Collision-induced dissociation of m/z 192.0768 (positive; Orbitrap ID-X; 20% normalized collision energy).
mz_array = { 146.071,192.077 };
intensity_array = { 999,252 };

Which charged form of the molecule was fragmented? [M+H]+
Monoisotopic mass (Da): 191.0695
Molecular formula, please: C9H9N3O2
Compound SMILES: Cc1cnc2c(cnn2CC(=O)O)c1
